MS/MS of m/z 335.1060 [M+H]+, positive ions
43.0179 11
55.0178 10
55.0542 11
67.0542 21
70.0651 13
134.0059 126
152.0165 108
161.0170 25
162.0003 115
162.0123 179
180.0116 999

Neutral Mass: 334.0987
Formula: C16H18N2O4S
Smiles: O=C(O)CCN(C(=O)c1cccc2scnc12)C1CCOCC1
Instrument: Orbitrap ID-X
Collision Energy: NCE 60%
